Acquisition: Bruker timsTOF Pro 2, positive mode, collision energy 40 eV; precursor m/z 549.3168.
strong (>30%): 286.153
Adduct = [2M+Na]+
Formula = C14H21N3O2
Precursor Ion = C28H42N6NaO4+
